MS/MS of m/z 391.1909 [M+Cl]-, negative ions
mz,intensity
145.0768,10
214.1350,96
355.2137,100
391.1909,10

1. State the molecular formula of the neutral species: C20H28N4O2
2. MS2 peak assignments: 355.2137 C20H27N4O2-; 214.1350 C13H16N3-; 145.0768 C9H9N2-
3. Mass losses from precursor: ClH (hydrogen chloride) to 355.2137
4. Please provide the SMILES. N1(C(=O)CCCC(=O)NCC)CCCC(c2nc3ccc(C)cc3[nH]2)C1
5. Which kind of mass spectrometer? Orbitrap ID-X
6. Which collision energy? stepped or merged NCE 15/20/60
